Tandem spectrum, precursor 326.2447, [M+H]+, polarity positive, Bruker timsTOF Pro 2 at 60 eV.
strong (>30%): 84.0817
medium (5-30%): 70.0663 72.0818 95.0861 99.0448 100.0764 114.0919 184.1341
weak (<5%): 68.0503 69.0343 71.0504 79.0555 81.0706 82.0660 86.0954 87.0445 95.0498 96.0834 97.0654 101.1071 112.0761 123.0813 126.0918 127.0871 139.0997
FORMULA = C17H31N3O3
SMILES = CC1CN(CCC(=O)N2CCN(C)CC2)CC2(CCCOC2)O1
NAME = 3-{2-methyl-1,8-dioxa-4-azaspiro[5.5]undecan-4-yl}-1-(4-methylpiperazin-1-yl)propan-1-one
